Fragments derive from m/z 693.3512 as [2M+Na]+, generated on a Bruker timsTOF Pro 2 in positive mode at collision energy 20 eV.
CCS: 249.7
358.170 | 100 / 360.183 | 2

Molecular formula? C18H23F2N3O
